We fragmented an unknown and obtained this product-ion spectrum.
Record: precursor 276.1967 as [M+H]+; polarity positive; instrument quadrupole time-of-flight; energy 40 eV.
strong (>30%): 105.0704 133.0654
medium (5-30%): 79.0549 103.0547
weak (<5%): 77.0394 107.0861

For [M+H]+ the neutral molecule weighs 276.1967 - 1.0073 = 275.1894.
Formula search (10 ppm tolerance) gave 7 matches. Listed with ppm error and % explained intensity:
C10H25N7S +0.8 ppm, 5%
C17H25NO2 +3.3 ppm, 98%
C12H26ClN5 +6.4 ppm, 0%
C10H22FN7O +8.9 ppm, 5%
C12H23F2N5 -9.9 ppm, 5%
With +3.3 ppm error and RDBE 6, C17H25NO2 fits the fragments better than the alternatives.
The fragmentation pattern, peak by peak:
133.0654 C9H9O+, loss of C8H17NO
105.0704 C8H9+, loss of C9H17NO2
103.0547 C8H7+, loss of C9H19NO2
79.0549 C6H7+, loss of C11H19NO2
77.0394 C6H5+, loss of C11H21NO2; phenyl
Bond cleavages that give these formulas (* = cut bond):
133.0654 *C(=O)c1ccc(C)cc1C
105.0704 *c1ccc(C)cc1C
103.0547 *c1ccc(C)cc1C
Result: 2,4-dimethyl-N-[4-(oxolan-2-yl)butan-2-yl]benzamide | C17H25NO2 | Cc1ccc(C(=O)NC(C)CCC2CCCO2)c(C)c1
